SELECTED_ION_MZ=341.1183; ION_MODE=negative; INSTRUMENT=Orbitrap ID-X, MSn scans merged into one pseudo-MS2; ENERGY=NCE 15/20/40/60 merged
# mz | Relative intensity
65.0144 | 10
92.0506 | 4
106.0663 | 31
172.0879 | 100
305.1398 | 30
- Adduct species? [M+Cl]-
- Give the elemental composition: C18H18N4O
- Identify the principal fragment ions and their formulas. 305.1398 C18H17N4O-; 172.0879 C10H10N3-; 106.0663 C7H8N-
- Loss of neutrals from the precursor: ClH (hydrogen chloride) to 305.1398
- Please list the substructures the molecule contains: urea; benzene ring; pyrazole
- Structural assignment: Cc1ccc(NC(=O)Nc2cc(C)nn2-c2ccccc2)cc1
